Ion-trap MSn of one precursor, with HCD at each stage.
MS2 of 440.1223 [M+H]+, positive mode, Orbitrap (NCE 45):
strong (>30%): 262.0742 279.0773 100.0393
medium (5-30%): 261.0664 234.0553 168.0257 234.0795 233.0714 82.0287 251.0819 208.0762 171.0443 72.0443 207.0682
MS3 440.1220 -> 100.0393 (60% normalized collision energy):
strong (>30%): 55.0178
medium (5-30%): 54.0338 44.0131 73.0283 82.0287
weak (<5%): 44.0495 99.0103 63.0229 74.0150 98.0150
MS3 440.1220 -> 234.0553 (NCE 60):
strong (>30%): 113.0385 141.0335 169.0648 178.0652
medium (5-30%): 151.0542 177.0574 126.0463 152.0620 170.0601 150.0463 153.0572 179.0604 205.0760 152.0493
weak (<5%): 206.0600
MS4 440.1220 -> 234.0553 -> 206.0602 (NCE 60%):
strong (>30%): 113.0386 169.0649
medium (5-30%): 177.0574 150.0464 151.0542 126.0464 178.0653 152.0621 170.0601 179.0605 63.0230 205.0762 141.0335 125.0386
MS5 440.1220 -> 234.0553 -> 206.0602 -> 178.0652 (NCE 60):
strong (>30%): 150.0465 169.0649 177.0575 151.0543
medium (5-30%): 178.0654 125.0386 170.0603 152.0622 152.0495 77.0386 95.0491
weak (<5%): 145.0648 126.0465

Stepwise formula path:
C23H17F3N3O3+ -(C8H9F3N2O)-> C15H8NO2+ -(CO)-> C14H8NO+ -(CO)-> C13H8N+
1. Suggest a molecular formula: C23H16F3N3O3
2. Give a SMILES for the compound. O=C(Nc1cccc(C(F)(F)F)c1)c1cccc2cc(Oc3cc(CO)ncn3)ccc12
